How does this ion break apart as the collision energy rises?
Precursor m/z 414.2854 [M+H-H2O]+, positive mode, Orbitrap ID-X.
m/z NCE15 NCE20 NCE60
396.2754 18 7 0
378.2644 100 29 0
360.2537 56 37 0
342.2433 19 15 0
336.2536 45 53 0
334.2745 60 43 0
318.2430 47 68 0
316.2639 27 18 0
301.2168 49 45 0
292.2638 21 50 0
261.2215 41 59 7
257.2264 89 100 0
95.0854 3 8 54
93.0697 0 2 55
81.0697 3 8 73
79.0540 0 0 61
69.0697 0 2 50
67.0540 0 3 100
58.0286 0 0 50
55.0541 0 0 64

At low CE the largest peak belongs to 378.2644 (C22H36NO4+); by high CE, 67.0540 (C5H7+) is largest.
Q: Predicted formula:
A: C22H41NO7
Q: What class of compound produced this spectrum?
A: Sphingolipids / Ceramides
Q: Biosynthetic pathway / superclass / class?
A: Fatty acids; Sphingolipids; Sphingoid bases
Q: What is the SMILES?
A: CCCCCCC(O)CCCCCCC=CC(O)C(O)C(O)C(NC(C)=O)C(=O)O
Q: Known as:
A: Sphingofungin D
